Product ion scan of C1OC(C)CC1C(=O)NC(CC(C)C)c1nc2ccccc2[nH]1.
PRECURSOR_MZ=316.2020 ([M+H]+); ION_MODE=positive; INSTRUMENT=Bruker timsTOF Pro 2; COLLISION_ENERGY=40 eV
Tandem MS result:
187.1236 100 [C12H15N2+]
172.0995 4 [C11H12N2+]
145.0765 29 [C9H9N2+]
132.0682 31 [C8H8N2+]
131.0609 62 [C8H7N2+]
119.0608 8 [C7H7N2+]
86.0966 2 [C5H12N+]
83.0496 3 [C5H7O+]
